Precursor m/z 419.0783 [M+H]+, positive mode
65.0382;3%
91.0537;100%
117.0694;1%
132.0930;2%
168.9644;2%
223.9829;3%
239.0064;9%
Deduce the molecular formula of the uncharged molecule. C20H23BrN2OS. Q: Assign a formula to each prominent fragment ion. 239.0064 C11H12BrO+, 91.0537 C7H7+. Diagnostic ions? 91.0537 = benzyl/tropylium. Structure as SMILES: CN(Cc1ccccc1)C(=S)NC(=O)c1ccc(C(C)(C)C)c(Br)c1. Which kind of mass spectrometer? Orbitrap ID-X. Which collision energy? NCE 60.
